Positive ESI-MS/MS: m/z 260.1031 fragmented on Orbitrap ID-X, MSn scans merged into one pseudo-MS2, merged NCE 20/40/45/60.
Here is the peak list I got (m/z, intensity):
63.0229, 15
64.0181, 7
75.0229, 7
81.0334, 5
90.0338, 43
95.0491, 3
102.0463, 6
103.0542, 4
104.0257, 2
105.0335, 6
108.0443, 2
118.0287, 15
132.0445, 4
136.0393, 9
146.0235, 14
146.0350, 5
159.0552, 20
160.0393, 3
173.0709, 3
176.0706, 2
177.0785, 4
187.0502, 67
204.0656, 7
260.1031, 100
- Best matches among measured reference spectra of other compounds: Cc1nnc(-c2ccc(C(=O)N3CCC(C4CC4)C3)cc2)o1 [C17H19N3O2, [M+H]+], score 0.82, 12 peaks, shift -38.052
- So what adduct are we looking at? [M+H]+
- Monoisotopic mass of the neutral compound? 259.0957
- Formulas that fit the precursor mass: C13H13N3O3 (+0.5 ppm), C11H15F2N3S (+1.3 ppm), C10H14FN3O4 (-3.9 ppm); 10 CHNOPSFCl formulas within 5 ppm
- Formula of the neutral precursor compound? C13H13N3O3
- Interpreted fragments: 187.0502 C10H7N2O2+, 159.0552 C9H7N2O+, 90.0338 C6H4N+
- Detected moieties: amide, alcohol, benzene ring
- Structure, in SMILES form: Cc1nnc(-c2cccc(C(=O)N3CC(O)C3)c2)o1
